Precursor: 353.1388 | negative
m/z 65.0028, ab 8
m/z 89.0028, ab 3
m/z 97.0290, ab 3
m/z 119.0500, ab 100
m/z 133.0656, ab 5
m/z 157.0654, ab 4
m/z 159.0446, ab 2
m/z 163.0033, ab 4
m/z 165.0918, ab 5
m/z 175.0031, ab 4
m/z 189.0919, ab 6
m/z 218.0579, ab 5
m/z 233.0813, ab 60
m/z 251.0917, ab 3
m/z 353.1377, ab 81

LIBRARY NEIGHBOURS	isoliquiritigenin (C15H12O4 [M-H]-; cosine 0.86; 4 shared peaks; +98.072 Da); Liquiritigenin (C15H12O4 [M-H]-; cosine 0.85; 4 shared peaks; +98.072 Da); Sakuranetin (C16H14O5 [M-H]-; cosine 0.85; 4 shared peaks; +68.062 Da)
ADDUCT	[M-H]-
FORMULA	C21H22O5
FRAGMENTS	233.0813 C13H13O4-, 189.0919 C12H13O2-, 119.0500 C8H7O-
CLASS	Phenylpropanoids and polyketides > Flavonoids > Flavans
NP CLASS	Shikimates and Phenylpropanoids; Flavonoids; Flavanones
SMILES	COc1cc(O)c(CC=C(C)C)c2c1C(=O)CC(c1ccc(O)cc1)O2
NAME	Isoxanthohumol(Sophora)
MAIN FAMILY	Cannabaceae
INSTRUMENT	Orbitrap ID-X
COLLISION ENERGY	stepped or merged NCE 20/30/60
